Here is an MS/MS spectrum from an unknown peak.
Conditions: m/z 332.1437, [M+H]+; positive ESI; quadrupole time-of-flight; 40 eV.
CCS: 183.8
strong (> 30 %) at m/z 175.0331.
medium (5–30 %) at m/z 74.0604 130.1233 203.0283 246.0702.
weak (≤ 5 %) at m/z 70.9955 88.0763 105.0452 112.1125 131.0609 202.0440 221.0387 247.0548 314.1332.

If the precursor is [M+H]+, then M = 332.1437 - 1.0073 = 331.1364 Da.
Accurate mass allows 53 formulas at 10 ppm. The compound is C17H21N3O2S (+2.9 ppm, 9 rings plus double bonds).
Fragments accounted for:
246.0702 C12H12N3OS+, loss of C5H10O
203.0283 C10H7N2OS+, loss of C7H15NO
175.0331 C9H7N2S+, loss of C8H15NO2
130.1233 C7H16NO+, loss of C10H6N2OS
74.0604 C3H8NO+, loss of C14H14N2OS
Hence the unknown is c1cncc(-c2nc(CC(=O)N3CCOC(C(C)C)C3)cs2)c1, corresponding to C17H21N3O2S.
